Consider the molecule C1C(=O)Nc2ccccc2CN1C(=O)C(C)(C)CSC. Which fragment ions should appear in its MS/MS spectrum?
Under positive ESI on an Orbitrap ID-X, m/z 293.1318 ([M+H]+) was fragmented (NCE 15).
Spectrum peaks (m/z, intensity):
103.058 100
106.065 49
131.053 8
293.134 3
